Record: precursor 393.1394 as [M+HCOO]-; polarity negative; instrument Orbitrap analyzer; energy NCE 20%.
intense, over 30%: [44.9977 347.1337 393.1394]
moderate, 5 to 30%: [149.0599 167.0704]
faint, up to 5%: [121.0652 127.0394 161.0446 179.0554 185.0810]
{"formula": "C15H24O9", "class": "Prenol lipids", "name": "Ajugol", "smiles": "CC1(O)CC(O)C2C=COC(OC3OC(CO)C(O)C(O)C3O)C21"}
